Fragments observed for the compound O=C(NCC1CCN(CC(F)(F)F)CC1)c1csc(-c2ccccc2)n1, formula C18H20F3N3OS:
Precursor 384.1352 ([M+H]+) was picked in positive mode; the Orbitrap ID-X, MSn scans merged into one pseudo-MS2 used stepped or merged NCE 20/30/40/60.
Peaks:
(41.0386, 4)
(56.9793, 6)
(69.0697, 11)
(82.0650, 5)
(110.0211, 9)
(112.0366, 4)
(126.0523, 5)
(138.0524, 2)
(152.0680, 3)
(160.0214, 5)
(180.0994, 100)
(188.0164, 2)
(206.0270, 28)
(217.0430, 4)
(285.1057, 4)
(384.1349, 46)
